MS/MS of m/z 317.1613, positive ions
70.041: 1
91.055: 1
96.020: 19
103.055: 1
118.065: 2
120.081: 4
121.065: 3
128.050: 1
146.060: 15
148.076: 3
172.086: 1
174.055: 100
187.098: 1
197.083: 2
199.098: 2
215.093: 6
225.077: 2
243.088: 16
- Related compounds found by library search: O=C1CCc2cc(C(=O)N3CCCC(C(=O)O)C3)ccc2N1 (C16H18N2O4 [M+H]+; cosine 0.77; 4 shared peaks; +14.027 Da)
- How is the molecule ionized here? [M+H]+
- Mass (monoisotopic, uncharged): 316.1535
- Candidate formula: C16H20N4O3
- Which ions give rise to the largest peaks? 243.088 C12H11N4O2+; 174.055 C10H8NO2+; 96.020 C3H2N3O+
- Calculate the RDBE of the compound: 9
- Compound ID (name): 5-(1-tert-butyl-1H-1,2,4-triazole-3-amido)-2,4-dimethylbenzoic acid
- Suggested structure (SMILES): Cc1cc(C)c(C(=O)O)cc1NC(=O)c1ncn(C(C)(C)C)n1
- MS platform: Bruker timsTOF Pro 2
- CE: 40 eV
- CCS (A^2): 184.9
